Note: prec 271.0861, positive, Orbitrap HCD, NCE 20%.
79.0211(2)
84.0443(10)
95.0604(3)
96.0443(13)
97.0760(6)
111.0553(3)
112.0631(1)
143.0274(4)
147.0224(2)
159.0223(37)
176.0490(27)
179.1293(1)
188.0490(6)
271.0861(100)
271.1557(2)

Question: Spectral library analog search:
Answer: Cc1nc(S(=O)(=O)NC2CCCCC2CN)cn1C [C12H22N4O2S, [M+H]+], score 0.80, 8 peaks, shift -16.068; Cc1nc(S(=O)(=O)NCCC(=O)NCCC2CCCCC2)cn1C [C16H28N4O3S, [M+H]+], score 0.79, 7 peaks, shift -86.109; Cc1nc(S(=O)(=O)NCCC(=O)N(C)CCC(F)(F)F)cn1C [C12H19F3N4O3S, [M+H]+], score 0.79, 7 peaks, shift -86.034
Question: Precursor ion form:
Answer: [M+H]+
Question: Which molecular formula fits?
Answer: C10H14N4O3S
Question: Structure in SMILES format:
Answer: Cc1nn(C)cc1S(=O)(=O)NCc1ocnc1C
Question: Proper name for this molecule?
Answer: 1,3-dimethyl-N-[(4-methyl-1,3-oxazol-5-yl)methyl]-1H-pyrazole-4-sulfonamide
